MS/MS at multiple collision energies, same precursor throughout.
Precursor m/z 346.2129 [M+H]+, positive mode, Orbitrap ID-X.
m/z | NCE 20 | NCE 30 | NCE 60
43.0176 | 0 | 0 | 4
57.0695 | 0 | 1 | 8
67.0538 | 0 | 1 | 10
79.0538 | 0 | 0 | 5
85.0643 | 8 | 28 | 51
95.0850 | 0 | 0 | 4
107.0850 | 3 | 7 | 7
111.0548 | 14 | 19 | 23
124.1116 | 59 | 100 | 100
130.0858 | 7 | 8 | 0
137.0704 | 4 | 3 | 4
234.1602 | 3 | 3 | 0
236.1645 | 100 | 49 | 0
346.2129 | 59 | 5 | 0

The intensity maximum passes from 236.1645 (C14H22NO2+) at low energy to 124.1116 (C8H14N+) at high energy.
{"formula": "C19H27N3O3", "smiles": "Cc1cnc(OCC23CCCC2CN(C(=O)C2CCCCO2)C3)nc1"}
